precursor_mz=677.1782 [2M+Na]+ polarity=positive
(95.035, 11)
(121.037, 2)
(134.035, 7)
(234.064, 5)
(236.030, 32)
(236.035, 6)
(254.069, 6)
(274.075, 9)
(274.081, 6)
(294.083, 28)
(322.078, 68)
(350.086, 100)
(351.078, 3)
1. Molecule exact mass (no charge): 327.0943
2. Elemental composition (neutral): C13H12F3N5O2
3. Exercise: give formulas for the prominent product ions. 95.035 C3H3N4+
4. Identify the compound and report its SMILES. NC(=O)CCNC(=O)c1cn(-c2ccccc2C(F)(F)F)nn1
5. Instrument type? Bruker timsTOF Pro 2
6. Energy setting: 60 eV
7. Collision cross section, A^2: 242.4
